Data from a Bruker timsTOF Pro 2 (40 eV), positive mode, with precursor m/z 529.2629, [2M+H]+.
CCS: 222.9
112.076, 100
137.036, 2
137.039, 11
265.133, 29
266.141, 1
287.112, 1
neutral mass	264.1274
formula	C14H17FN2O2
fragments	112.076 C6H10NO+
smiles	CCN1CC(NC(=O)c2ccc(C)c(F)c2)CC1=O
